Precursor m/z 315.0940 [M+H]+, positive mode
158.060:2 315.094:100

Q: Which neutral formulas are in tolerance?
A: C17H12F2N2O2 (+0.1 ppm), C8H14F3N6O2P (-0.2 ppm), C7H10F4N8O2 (+1.4 ppm); 34 CHNOPSFCl formulas within 5 ppm
Q: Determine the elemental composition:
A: C17H12F2N2O2
Q: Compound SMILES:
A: O=C(NCc1ccc(-c2ccoc2)nc1)c1c(F)cccc1F
Q: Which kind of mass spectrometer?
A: Orbitrap ID-X
Q: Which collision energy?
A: NCE 20
